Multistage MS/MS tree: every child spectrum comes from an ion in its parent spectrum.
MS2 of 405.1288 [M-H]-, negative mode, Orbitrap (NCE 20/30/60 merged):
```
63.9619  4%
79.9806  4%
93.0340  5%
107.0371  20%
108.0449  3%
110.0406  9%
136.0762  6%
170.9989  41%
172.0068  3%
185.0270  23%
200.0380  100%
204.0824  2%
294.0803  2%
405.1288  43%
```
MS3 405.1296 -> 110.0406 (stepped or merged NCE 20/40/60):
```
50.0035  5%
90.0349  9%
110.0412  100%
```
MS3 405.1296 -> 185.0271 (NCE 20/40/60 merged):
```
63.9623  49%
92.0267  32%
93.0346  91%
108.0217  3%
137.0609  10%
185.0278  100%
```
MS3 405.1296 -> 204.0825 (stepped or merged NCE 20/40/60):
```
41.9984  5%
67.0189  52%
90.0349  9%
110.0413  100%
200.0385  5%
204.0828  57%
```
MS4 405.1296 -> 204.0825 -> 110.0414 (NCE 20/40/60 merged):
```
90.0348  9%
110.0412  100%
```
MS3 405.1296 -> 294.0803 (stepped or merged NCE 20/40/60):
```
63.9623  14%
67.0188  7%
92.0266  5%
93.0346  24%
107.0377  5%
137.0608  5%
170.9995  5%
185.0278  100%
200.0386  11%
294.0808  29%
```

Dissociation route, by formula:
C20H22FN2O4S- -(C14H17NO4S)-> C6H5FN-
C20H22FN2O4S- -(C12H13FN2O)-> C8H9O3S-
C20H22FN2O4S- -(C8H11NO3S)-> C12H11FNO- -(C6H6O)-> C6H5FN-
C20H22FN2O4S- -(C6H6FN)-> C14H16NO4S-
Formula: C20H23FN2O4S
Smiles: CCOc1cccc(S(=O)(=O)N2CCC(C(=O)Nc3ccc(F)cc3)CC2)c1
